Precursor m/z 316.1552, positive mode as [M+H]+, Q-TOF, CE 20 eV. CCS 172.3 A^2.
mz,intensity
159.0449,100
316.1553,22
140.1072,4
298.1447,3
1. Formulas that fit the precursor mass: C12H27Cl2N3O2 (-0.3 ppm), C15H22FNO5 (-0.9 ppm), C18H21NO4 (+2.7 ppm), C10H26ClN5O2S (-5.2 ppm), C12H22N5O3P (+6.0 ppm); 33 CHNOPSFCl formulas within 10 ppm
2. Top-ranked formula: C18H21NO4
3. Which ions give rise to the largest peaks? 298.1447 C18H20NO3+, 159.0449 C10H7O2+, 140.1072 C8H14NO+
4. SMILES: Cc1oc2ccccc2c1C(=O)NC1CC(O)C12CCOCC2
5. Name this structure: N-[(1R,3R)-3-hydroxy-7-oxaspiro[3.5]nonan-1-yl]-2-methyl-1-benzofuran-3-carboxamide
